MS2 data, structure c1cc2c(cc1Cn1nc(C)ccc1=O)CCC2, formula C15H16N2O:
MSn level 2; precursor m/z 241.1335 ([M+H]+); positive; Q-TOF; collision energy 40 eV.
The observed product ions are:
mz,intensity
91.0547,39
103.0545,3
115.0545,9
116.0624,22
129.0700,11
131.0861,100
